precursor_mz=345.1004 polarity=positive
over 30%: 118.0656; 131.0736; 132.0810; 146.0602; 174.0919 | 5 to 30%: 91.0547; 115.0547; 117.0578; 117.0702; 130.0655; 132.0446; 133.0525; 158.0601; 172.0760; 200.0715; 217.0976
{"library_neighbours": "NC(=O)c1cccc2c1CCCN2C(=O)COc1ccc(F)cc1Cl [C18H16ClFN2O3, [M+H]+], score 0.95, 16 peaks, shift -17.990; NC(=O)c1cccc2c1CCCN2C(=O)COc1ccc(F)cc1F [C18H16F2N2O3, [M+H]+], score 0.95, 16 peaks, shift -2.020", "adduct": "[M+H]+", "formula": "C18H17ClN2O3", "groups": "amide; benzene ring; aryl chloride", "smiles": "NC(=O)c1cccc2c1CCCN2C(=O)COc1ccccc1Cl", "instrument": "Bruker timsTOF Pro 2", "collision_energy": "60 eV", "ccs": "179.6"}
